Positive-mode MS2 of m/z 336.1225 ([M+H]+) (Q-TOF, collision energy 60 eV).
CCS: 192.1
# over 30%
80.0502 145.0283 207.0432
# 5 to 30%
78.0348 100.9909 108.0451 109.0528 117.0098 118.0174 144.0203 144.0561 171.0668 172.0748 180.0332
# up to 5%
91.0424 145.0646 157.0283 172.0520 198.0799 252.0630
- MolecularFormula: C15H18ClN5O2
- Ring/double-bond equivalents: 9
- Which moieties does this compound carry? aniline nitrogen, pyridine, pyrimidine, aryl chloride
- 2D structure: Nc1ncnc(NCc2ccnc(OC3CCOCC3)c2)c1Cl
